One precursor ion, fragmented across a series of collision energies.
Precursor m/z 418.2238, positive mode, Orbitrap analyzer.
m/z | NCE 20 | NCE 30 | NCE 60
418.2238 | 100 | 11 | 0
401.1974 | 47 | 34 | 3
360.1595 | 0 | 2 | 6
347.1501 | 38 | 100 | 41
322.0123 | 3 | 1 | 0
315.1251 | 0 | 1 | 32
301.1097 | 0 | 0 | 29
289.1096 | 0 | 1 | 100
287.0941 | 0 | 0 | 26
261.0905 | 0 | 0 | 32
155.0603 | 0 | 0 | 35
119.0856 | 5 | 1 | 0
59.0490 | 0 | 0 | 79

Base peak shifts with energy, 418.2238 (C24H28N5O2+) first, then 289.1096 (C17H13N4O+) at the top of the ramp.
Q: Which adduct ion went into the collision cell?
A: [M+H]+
Q: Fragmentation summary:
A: 401.1974 C24H25N4O2+; 347.1501 C20H19N4O2+; 315.1251 C19H15N4O+; 301.1097 C18H13N4O+; 289.1096 C17H13N4O+; 287.0941 C17H11N4O+; 155.0603 C10H7N2+; 59.0490 C3H7O+
Q: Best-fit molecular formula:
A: C24H27N5O2
Q: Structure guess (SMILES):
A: C1CC(N)CCN1c1cccc2ccc(-n3cnc4cc(OCCOC)ccc43)nc12
